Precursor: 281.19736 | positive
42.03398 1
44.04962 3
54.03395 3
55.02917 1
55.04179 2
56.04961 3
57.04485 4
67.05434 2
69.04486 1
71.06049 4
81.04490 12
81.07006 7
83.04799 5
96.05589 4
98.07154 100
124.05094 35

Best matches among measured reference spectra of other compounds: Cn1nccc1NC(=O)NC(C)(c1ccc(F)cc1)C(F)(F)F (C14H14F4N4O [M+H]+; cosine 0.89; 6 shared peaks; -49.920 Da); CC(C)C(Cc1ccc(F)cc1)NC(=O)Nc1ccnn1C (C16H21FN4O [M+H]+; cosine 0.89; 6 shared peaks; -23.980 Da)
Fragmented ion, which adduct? [M+H]+
What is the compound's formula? C14H24N4O2
Structure, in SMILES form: Cn1nccc1NC(=O)NC(C)(CO)C1CCCCC1
Instrument: Orbitrap ID-X
Energy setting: NCE 60
